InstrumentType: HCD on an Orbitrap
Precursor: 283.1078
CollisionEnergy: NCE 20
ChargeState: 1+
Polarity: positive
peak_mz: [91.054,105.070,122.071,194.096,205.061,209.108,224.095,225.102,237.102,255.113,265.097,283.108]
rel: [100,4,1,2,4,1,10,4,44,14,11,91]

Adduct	[M+H]+
Formula	C16H14N2O3
Neutral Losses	CO (carbon monoxide) to 255.113; CH2O2 (formic acid (or H2O + CO)) to 237.102
Diagnostic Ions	91.054 = benzyl/tropylium
Class	Benzopyrazoles / Indazoles
Name	bendazac
Smiles	O=C(O)COc1nn(Cc2ccccc2)c2ccccc12
